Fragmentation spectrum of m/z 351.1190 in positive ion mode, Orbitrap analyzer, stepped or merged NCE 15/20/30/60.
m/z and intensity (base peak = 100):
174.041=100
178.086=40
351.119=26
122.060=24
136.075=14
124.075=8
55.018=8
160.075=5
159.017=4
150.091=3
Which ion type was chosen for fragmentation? [M+H]+
Empirical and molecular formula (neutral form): C17H22N2O2S2
Give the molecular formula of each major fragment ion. 178.086 C10H12NO2+, 174.041 C7H12NS2+, 160.075 C10H10NO+, 159.017 C6H9NS2+, 136.075 C8H10NO+, 124.075 C7H10NO+, 122.060 C7H8NO+, 55.018 C3H3O+
Proper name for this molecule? 3-[(4-tert-butyl-1,3-thiazol-2-yl)sulfanyl]-N-(4-methoxyphenyl)propanamide
What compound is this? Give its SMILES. C(CSc1nc(C(C)(C)C)cs1)C(=O)Nc1ccc(OC)cc1
